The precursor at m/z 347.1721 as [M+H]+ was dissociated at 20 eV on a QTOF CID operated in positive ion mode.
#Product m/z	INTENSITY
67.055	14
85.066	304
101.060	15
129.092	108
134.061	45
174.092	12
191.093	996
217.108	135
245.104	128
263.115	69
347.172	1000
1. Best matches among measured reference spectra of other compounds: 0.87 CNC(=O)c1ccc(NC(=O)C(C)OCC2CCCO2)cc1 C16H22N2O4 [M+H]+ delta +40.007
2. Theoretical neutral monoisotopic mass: 346.1641
3. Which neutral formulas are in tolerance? C14H23FN4O5 (-1.2 ppm), C17H22N4O4 (+2.1 ppm), C9H27ClN8O2S (-5.2 ppm), C12H28FN2O6P (-6.0 ppm), C11H27ClN4O6 (+8.4 ppm); 54 CHNOPSFCl formulas within 10 ppm
4. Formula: C17H22N4O4
5. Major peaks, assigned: 217.108 C11H13N4O+, 191.093 C9H11N4O+, 85.066 C5H9O+
6. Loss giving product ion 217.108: C6H10O3
7. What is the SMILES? C1CCOC1COC(C)C(=O)Nc1cn(-c2cccc(OC)c2)nn1
